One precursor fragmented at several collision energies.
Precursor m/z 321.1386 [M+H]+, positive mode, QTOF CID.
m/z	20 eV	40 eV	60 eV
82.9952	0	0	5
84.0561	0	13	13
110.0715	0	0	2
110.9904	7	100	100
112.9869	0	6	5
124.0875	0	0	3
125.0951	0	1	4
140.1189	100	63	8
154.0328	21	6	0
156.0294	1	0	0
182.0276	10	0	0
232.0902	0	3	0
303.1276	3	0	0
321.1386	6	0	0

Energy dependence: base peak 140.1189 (C7H14N3+) at low CE -> 110.9904 (C5H3OS+) at high CE.
Q: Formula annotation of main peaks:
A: 182.0276 C8H8NO2S+; 154.0328 C7H8NOS+; 140.1189 C7H14N3+; 110.9904 C5H3OS+; 84.0561 C3H6N3+
Q: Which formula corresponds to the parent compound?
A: C15H20N4O2S
Q: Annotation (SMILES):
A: c1(C(C)(C)C)cc(NC(=O)C(C)NC(=O)c2cccs2)[nH]n1
